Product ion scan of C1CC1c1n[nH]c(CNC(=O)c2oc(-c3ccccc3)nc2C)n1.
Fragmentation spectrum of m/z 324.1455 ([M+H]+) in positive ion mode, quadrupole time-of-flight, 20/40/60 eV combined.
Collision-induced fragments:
strong (>30%): 130.066 [C9H8N+] 160.077 [C10H10NO+] 324.147 [C17H18N5O2+]
medium (5-30%): 104.050 122.072 [C6H8N3+] 158.061 [C10H8NO+] 165.078 [C7H9N4O+] 186.056 [C11H8NO2+]
weak (<5%): 77.040 [C6H5+] 185.072 [C11H9N2O+] 203.082 [C11H11N2O2+] 306.135 [C17H16N5O+]
